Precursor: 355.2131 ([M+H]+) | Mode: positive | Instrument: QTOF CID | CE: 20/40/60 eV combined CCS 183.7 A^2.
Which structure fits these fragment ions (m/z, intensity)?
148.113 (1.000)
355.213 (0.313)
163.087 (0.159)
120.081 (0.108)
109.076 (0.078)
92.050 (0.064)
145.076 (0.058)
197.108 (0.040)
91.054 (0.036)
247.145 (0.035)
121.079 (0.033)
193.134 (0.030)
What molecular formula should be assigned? C20H26N4O2. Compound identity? 3-{2-[ethyl(methyl)amino]-2-phenylacetamido}-N-(6-methylpyridin-2-yl)propanamide. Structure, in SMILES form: CCN(C)C(C(=O)NCCC(=O)Nc1cccc(C)n1)c1ccccc1.
